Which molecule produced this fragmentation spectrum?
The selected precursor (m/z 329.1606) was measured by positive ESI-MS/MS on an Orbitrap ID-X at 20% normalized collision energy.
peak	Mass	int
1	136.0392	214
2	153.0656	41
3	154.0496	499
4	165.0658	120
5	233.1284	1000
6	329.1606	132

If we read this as [M+H]+, the neutral should be 329.1606 - 1.0073 = 328.1533 Da.
Formula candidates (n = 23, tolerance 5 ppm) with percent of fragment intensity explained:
C17H20N4O3 -0.7 ppm, 100%
C12H21ClN8O +1.9 ppm, 53%
C11H21N8O2P +2.5 ppm, 73%
C10H17FN10O2 +4.0 ppm, 73%
C14H21FN4O4 -4.1 ppm, 100%
Coverage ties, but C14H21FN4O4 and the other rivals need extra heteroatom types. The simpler C17H20N4O3 is right (-0.7 ppm; RDBE 10).
The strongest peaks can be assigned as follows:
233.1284 C13H17N2O2+, loss of C4H4N2O
165.0658 C8H9N2O2+, loss of C9H12N2O
153.0656 C7H9N2O2+, loss of C10H12N2O
136.0392 C7H6NO2+, loss of C10H15N3O
Structure: c1ccnc(OCC2CCN(C(=O)c3cccn(C)c3=O)CC2)n1 (C17H20N4O3).
